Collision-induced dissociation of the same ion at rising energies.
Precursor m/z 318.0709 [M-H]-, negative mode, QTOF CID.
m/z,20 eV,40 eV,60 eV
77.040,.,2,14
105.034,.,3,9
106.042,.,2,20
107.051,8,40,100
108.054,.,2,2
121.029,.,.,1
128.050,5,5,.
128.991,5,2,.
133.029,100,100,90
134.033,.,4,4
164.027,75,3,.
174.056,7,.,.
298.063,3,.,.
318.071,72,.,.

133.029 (C8H5O2-) rules the low-energy spectrum, and 107.051 (C7H7O-) rules the high-energy one.
{"formula": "C17H15ClFNO2", "smiles": "O=C(Cc1ccccc1O)NC1CC1c1c(F)cccc1Cl"}
